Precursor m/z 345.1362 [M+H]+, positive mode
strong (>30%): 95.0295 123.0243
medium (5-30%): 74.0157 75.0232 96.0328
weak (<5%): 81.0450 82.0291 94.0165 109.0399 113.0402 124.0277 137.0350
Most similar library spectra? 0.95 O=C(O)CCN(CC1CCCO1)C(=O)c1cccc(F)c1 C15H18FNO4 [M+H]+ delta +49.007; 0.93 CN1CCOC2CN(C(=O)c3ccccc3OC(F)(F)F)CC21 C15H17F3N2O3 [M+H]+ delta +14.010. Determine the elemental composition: C17H17FN4O3. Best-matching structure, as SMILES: c1(C(=O)N2CCN(C(=O)c3cccc(F)c3)CC2)ccc(OC)nn1. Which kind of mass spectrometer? Bruker timsTOF Pro 2. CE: 60 eV. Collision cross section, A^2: 177.3.
